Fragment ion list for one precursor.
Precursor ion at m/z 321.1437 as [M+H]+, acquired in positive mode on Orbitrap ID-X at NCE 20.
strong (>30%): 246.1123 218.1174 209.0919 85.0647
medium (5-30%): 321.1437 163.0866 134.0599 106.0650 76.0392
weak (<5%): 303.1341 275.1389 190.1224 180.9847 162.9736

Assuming [M+H]+, what neutral mass results? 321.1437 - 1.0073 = 320.1364 Da.
Filtering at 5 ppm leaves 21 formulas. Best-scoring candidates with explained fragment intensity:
C11H21ClN6O3 +0.2 ppm, 73%
C10H21N6O4P +0.7 ppm, 97%
C14H22F2N2O2S -1.8 ppm, 71%
C9H17FN8O4 +2.3 ppm, 97%
C16H20N2O5 -2.5 ppm, 98%
Fragments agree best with C16H20N2O5, which has 8 rings plus double bonds and a -2.5 ppm error.
Key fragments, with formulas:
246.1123 C14H16NO3+, loss of glycine (C2H5NO2)
218.1174 C13H16NO2+, loss of C3H5NO3
209.0919 C10H13N2O3+, loss of C6H8O2
106.0650 C7H8N+, loss of C9H13NO5
85.0647 C5H9O+, loss of C11H12N2O4
Each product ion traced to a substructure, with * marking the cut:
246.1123 *C(=O)Cc1ccc(NC(=O)C2CCCCO2)cc1
218.1174 *Cc1ccc(NC(=O)C2CCCCO2)cc1
209.0919 *Nc1ccc(CC(=O)NCC(=O)O)cc1
106.0650 *Cc1ccc(N*)cc1
Best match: O=C(O)CNC(=O)Cc1ccc(NC(=O)C2CCCCO2)cc1 [C16H20N2O5]
